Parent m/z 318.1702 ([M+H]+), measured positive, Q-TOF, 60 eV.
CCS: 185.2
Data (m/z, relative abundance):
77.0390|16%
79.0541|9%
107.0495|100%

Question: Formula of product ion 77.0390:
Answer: C6H5+
Question: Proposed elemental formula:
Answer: C18H23NO4
Question: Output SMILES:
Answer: C1CC1(C(=O)O)C(=O)NCc1ccc(OC2CCCCC2)cc1
Question: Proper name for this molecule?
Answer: 1-({[4-(cyclohexyloxy)phenyl]methyl}carbamoyl)cyclopropane-1-carboxylic acid
